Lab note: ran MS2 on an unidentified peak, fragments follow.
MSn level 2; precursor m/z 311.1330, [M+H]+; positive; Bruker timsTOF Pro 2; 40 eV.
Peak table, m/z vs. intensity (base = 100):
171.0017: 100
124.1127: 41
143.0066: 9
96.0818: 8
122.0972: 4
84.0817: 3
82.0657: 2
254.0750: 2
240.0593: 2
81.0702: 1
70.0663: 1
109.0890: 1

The [M+H]+ assignment implies a neutral mass of 311.1330 - 1.0073 = 310.1257 Da.
Taking C16H20ClFN2O from the 37 candidates at 10 ppm (+2.9 ppm error, RDBE 7).
Assigned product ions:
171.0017 C8H5ClFO+, loss of C8H16N2
143.0066 C7H5ClF+, loss of C9H16N2O
124.1127 C8H14N+, loss of C8H7ClFNO
96.0818 C6H10N+, loss of C10H11ClFNO
84.0817 C5H10N+, loss of C11H11ClFNO; tetrahydropyridinium (piperidine type)
Explained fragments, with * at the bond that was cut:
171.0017 *C(=O)c1cc(C)c(F)cc1Cl
143.0066 *c1cc(C)c(F)cc1Cl
124.1127 *C1CCN(C2CC2)CC1
We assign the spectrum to 2-chloro-N-(1-cyclopropylpiperidin-4-yl)-4-fluoro-5-methylbenzamide, formula C16H20ClFN2O, SMILES C1CC1N1CCC(NC(=O)c2cc(C)c(F)cc2Cl)CC1.
